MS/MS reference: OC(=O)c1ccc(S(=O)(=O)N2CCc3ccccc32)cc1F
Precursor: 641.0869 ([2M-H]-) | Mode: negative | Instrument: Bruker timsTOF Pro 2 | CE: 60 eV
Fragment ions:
> 30 %:
157.9845 [C6H3FO2S-] 276.0499 [C14H11FNO2S-]
5–30 %:
94.0226 [C6H3F-]
≤ 5 %:
212.0885
CCS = 223.2
